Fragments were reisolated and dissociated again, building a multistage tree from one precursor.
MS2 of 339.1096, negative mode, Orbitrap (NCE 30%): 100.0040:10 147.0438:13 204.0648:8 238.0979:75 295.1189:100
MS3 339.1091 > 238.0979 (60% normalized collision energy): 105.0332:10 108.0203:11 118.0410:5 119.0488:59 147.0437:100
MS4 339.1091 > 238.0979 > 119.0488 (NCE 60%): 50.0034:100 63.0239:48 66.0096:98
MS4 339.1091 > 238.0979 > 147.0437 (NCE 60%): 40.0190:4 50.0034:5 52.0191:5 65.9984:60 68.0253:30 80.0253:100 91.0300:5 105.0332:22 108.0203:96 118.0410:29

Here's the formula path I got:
C17H15N4O4- -(C3H3NO3)-> C14H12N3O- -(C8H7O)-> C6H5N3-
C17H15N4O4- -(C3H3NO3)-> C14H12N3O- -(C7H7)-> C7H5N3O-
- Precursor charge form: [M-H]-
- From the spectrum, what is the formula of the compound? C17H16N4O4
- What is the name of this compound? Enarodustat
- Enter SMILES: n12[nH]cnc1c(C(=O)NCC(=O)O)c(=O)cc2CCc1ccccc1
